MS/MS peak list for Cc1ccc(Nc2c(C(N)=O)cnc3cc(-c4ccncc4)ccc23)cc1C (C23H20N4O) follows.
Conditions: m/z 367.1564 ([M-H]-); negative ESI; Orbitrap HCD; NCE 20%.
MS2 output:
367.1547 100
324.1494 11
